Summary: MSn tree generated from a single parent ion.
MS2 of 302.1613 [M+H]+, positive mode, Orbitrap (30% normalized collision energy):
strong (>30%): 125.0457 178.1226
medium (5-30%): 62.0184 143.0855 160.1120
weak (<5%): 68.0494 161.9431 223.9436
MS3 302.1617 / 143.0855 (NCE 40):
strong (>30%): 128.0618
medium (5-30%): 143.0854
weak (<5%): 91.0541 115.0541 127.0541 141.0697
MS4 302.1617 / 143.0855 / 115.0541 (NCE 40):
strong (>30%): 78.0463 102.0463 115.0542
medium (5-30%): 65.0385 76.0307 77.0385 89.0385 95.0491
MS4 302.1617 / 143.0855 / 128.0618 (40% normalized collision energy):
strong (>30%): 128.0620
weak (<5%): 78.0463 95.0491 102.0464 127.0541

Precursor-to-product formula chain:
C15H20N5O2+, minus C4H9N5O2 gives C11H11+, minus C2H4 gives C9H7+
C15H20N5O2+, minus C4H9N5O2 gives C11H11+, minus CH3 gives C10H8+
State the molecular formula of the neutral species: C15H19N5O2. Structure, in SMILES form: OC1CN(C(=O)Nc2cnnn2C)CC1Cc1ccccc1.
